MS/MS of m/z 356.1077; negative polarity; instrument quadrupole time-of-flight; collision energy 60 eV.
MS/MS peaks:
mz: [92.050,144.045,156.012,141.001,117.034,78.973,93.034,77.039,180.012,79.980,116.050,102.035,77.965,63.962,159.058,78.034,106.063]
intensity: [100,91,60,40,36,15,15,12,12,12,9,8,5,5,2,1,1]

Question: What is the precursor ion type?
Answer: [M-H]-
Question: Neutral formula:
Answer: C18H19N3O3S
Question: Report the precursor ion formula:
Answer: C18H18N3O3S-
Question: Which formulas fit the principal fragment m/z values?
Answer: 180.012 C8H6NO2S-; 156.012 C6H6NO2S-; 144.045 C9H6NO-; 141.001 C6H5O2S-; 93.034 C6H5O-; 92.050 C6H6N-; 78.973 HNO2S-; 77.039 C6H5-
Question: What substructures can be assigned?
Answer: lactam; sulfonamide; benzene ring; pyridine
Question: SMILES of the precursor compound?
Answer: O=C1CC(NS(=O)(=O)c2ccccc2)C(c2cccnc2)N1C1CC1
Question: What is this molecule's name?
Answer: N-[(2S,3R)-1-cyclopropyl-5-oxo-2-(pyridin-3-yl)pyrrolidin-3-yl]benzenesulfonamide
